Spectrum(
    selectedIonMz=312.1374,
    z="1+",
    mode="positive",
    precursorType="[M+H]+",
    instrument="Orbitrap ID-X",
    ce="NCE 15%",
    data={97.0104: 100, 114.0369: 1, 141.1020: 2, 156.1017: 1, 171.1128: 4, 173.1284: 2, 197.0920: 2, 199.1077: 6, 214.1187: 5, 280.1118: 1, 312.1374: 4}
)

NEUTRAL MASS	311.1304
FRAGMENTS	214.1187 C9H16N3O3+, 199.1077 C9H15N2O3+, 97.0104 C5H5S+
FORMULA	C14H21N3O3S
GROUPS	methoxy, urea, carbamate, piperidine, thiophene
SMILES	C(=O)(OC)N1CCC(CNC(=O)NCc2cccs2)CC1
